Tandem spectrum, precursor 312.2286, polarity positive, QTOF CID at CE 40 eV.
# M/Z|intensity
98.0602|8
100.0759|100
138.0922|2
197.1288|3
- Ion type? [M+H]+
- Anyone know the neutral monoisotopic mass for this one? 311.2209
- Neutral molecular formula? C16H29N3O3
- What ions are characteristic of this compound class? 100.0759 = methylene-morpholinium
- Rings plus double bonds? 4
- Notes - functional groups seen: amide; lactam; tertiary amine; morpholine
- Structure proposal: O=C(CC1CCCC(=O)N1)N(C)CCN1CCOC(C)(C)C1
